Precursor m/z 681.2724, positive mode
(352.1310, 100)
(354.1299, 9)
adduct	[2M+Na]+
formula	C14H23N3O4S
rdbe	5
instrument	Bruker timsTOF Pro 2
collision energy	20 eV
ccs	253.0
